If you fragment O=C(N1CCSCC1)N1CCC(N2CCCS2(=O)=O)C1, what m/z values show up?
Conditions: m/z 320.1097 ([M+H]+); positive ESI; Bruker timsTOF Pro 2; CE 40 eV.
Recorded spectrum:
(82.066,0.15) "C5H8N+" / (87.027,0.16) "C4H7S+" / (97.040,0.21) "C4H5N2O+" / (108.082,0.06) "C7H10N+" / (110.097,0.08) "C7H12N+" / (125.072,0.27) "C6H9N2O+" / (130.033,0.74) "C5H8NOS+" / (134.028,0.15) "C4H8NO2S+" / (153.103,0.06) "C8H13N2O+" / (174.059,1.00) "C7H12NO2S+" / (189.034,0.44) "C6H9N2O3S+" / (217.065,0.18) "C8H13N2O3S+"
Collision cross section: 164.7
